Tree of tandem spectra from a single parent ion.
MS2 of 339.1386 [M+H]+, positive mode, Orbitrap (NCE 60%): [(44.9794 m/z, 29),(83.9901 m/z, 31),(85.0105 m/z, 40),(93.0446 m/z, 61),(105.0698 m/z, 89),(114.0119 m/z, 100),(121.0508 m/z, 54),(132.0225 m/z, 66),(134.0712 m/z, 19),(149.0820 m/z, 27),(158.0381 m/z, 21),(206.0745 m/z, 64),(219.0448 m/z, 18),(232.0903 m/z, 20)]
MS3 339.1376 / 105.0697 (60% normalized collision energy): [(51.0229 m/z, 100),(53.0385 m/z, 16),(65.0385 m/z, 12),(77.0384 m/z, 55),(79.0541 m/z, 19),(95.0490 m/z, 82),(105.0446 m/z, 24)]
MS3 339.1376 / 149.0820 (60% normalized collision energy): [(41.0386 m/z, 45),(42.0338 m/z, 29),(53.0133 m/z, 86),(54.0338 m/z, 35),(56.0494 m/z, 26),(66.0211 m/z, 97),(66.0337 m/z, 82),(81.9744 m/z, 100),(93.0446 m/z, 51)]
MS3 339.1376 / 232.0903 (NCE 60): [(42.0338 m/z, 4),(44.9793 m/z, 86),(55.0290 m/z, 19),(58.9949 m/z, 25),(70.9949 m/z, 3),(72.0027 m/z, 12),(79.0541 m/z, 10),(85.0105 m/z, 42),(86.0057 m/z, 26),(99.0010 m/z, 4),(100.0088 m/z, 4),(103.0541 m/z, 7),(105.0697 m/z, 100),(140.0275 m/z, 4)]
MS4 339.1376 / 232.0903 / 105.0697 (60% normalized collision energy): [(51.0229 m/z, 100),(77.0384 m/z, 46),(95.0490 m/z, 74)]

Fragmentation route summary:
C17H19N6S+, minus C9H10N6S gives C8H9+
Formula	C17H18N6S
Smiles	n1(CC)nc(C)cc1-c1nn2c(Cc3ccccc3C)nnc2s1
